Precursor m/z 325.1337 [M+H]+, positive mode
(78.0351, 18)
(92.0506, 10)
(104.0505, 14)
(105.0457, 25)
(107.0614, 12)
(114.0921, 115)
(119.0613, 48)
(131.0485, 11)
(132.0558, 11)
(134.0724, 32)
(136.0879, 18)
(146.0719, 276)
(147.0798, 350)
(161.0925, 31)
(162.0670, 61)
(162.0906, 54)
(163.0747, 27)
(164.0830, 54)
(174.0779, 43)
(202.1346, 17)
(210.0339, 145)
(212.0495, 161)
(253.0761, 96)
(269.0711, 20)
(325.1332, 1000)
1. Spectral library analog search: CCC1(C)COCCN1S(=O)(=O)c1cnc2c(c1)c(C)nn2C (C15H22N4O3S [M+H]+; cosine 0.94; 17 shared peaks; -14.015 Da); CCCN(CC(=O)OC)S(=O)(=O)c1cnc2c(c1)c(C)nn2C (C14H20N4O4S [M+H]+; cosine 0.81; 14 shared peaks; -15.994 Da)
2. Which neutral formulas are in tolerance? C14H20N4O3S (+2.5 ppm), C12H25N2O4PS (-2.6 ppm), C21H21ClO (-5.2 ppm), C11H22Cl2N6O (+9.9 ppm); 49 CHNOPSFCl formulas within 10 ppm
3. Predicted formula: C14H20N4O3S
4. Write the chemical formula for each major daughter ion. 212.0495 C8H10N3O2S+; 210.0339 C8H8N3O2S+; 146.0719 C8H8N3+
5. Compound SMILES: Cc1nn(C)c2ncc(S(=O)(=O)N3CCOCC3(C)C)cc12
6. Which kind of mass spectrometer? Bruker timsTOF Pro 2
7. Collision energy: stepped 20/40/60 eV
8. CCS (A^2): 176.9
